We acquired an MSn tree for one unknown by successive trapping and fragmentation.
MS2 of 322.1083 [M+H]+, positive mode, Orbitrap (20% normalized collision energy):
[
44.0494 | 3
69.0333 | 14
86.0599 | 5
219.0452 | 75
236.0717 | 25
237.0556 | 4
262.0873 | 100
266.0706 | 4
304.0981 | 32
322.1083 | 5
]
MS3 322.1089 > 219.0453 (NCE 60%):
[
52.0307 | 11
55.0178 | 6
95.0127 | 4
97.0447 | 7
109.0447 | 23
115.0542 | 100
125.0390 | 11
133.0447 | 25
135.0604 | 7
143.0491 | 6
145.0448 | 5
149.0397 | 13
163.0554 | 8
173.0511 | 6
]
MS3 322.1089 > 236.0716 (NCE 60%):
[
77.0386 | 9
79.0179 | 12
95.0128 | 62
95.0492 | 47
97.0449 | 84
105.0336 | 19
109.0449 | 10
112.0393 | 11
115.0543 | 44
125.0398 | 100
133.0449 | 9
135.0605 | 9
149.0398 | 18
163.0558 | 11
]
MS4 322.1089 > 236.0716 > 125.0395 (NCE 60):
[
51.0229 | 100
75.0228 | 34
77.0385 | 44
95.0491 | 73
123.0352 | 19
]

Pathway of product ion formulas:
C16H17FNO5+ -(C4H9NO2)-> C12H8FO3+
C16H17FNO5+ -(C4H6O2)-> C12H11FNO3+ -(C5H5NO2)-> C7H6FO+
Q: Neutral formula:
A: C16H16FNO5
Q: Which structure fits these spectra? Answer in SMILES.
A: CC(CC(=O)O)NC(=O)c1ccc(COc2ccc(F)cc2)o1
